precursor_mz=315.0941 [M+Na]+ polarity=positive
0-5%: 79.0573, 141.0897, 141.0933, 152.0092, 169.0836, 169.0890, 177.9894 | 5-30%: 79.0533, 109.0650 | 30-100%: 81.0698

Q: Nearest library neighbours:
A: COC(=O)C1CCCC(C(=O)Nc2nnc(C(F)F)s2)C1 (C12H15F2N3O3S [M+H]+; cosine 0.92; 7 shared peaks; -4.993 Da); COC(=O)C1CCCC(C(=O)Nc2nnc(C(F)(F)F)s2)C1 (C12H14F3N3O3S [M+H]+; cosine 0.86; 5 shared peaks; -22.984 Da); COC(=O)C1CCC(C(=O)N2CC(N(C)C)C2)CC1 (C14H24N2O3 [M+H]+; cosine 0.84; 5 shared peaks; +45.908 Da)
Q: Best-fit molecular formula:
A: C12H15F3N2O3
Q: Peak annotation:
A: 109.0650 C7H9O+, 81.0698 C6H9+, 79.0533 C6H7+
Q: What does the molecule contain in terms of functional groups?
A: amide; trifluoromethyl
Q: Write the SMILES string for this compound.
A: CC1(C)CCC(CNC(=O)c2ncoc2C(F)(F)F)O1
Q: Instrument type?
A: Bruker timsTOF Pro 2
Q: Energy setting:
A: 40 eV
Q: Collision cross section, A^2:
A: 166.3
